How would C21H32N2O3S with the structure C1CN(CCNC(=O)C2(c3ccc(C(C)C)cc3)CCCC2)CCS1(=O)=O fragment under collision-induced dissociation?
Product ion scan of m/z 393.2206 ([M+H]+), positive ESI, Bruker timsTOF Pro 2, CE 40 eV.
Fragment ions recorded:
(72.045; 0.03) <C3H6NO+>
(91.055; 0.06) <C7H7+>
(105.071; 0.03) <C8H9+>
(133.102; 0.30) <C10H13+>
(145.102; 0.29) <C11H13+>
(187.149; 1.00) <C14H19+>
(258.186; 0.55) <C17H24NO+>
CCS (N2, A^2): 201.8
